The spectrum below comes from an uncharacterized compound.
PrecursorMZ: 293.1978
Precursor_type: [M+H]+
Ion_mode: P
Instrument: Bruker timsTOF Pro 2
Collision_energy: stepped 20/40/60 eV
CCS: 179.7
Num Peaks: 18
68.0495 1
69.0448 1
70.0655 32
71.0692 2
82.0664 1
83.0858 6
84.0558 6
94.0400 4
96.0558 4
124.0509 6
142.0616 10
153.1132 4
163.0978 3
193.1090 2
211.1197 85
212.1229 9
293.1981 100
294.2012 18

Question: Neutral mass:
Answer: 292.1899
Question: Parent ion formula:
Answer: C15H25N4O2+
Question: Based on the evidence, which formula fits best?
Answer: C15H24N4O2
Question: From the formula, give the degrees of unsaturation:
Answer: 6
Question: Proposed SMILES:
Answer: O=C(COC1CCCCC1)Nc1ccn(C2CCNC2)n1
